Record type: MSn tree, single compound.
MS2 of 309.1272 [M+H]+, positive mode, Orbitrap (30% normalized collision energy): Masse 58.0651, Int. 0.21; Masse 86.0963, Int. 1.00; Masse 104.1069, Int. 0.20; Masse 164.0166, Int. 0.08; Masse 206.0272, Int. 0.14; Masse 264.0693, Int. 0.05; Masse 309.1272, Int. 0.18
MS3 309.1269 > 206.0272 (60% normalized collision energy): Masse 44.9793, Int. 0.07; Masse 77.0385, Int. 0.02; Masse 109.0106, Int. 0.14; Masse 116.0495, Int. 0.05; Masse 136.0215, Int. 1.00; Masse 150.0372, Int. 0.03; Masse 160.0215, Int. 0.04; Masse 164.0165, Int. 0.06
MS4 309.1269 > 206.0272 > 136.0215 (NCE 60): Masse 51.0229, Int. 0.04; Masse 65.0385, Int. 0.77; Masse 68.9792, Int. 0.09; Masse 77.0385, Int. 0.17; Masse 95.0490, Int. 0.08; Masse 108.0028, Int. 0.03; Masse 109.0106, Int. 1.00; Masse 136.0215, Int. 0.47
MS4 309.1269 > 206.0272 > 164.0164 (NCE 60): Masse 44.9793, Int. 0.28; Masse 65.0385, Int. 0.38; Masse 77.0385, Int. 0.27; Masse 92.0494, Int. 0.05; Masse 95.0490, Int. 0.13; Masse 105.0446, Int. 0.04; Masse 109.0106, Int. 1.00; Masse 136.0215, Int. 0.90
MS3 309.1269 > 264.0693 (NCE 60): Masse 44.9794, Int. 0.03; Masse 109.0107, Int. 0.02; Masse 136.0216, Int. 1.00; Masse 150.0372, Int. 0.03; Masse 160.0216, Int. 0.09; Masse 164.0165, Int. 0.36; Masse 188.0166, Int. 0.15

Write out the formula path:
C15H21N2O3S+ -(C5H13NO)-> C10H8NO2S+ -(C3H2O2)-> C7H6NS+
C15H21N2O3S+ -(C5H13NO)-> C10H8NO2S+ -(C2H2O)-> C8H6NOS+
C15H21N2O3S+ -(C2H7N)-> C13H14NO3S+
Question: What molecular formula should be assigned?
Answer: C15H20N2O3S
Question: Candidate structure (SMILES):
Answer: S1c2ccccc2NC(=O)C1CC(=O)OCCCN(C)C
